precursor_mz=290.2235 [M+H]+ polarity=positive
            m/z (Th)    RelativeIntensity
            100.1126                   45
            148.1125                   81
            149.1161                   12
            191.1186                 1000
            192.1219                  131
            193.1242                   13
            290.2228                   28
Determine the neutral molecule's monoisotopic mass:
289.2154
Identify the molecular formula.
C17H27N3O
Give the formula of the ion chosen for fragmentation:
C17H28N3O+
Functional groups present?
urea, pyridine
Proposed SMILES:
CCC1(C)CN(C(=O)NC(c2ncccc2C)C(C)C)C1
Exam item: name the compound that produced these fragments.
3-ethyl-3-methyl-N-[2-methyl-1-(3-methylpyridin-2-yl)propyl]azetidine-1-carboxamide
Instrument:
Bruker timsTOF Pro 2
CE:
20 eV
CCS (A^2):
172.8
